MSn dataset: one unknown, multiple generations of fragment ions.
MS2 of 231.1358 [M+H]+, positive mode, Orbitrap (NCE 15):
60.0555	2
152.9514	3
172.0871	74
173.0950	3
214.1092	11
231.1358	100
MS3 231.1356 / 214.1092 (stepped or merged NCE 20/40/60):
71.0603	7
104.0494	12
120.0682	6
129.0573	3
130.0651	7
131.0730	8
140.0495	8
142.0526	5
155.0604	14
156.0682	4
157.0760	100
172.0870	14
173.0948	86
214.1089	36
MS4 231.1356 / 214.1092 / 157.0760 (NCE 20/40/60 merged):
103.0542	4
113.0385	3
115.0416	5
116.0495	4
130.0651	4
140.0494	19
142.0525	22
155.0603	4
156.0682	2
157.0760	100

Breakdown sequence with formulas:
C11H15N6+, minus H3N gives C11H12N5+, minus CH3N3 gives C10H9N2+
1. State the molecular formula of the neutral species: C11H14N6
2. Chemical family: Indanes
3. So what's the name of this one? Sardomozide
4. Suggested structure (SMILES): C1(=NN=C(N)N)CCc2c(C(=N)N)cccc21
